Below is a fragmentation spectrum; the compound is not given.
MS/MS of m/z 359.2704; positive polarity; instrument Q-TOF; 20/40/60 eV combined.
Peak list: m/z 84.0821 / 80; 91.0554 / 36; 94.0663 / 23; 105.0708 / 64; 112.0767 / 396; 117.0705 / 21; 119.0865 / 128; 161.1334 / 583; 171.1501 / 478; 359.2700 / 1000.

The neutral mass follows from [M+H]+ as 359.2704 - 1.0073 = 358.2631 Da.
We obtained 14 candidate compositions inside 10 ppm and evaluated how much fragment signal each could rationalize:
C15H34N8S +1.1 ppm, 77%
C22H34N2O2 +3.1 ppm, 100%
C17H32F2N6 -7.1 ppm, 77%
C15H31FN8O +7.4 ppm, 99%
Tie-break: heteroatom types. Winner C22H34N2O2 (+3.1 ppm, RDBE 7); runner-up C15H31FN8O needs more element kinds.
Going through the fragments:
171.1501 C9H19N2O+, loss of C13H16O
161.1334 C12H17+, loss of C10H18N2O2
119.0865 C9H11+, loss of C13H24N2O2
112.0767 C6H10NO+, loss of C16H25NO
105.0708 C8H9+, loss of C14H26N2O2
91.0554 C7H7+, loss of C15H28N2O2; benzyl/tropylium
84.0821 C5H10N+, loss of C17H25NO2; tetrahydropyridinium (piperidine type)
For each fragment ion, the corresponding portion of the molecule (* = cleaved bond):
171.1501 *N1CCC(C(=O)NCCC)CC1
161.1334 *C(C)c1cccc(CC(C)C)c1
105.0708 *c1cccc(C(*)C)c1
91.0554 *Cc1cccc(*)c1
Annotation: N1(C(=O)C(C)c2cccc(CC(C)C)c2)CCC(C(=O)NCCC)CC1, C22H34N2O2
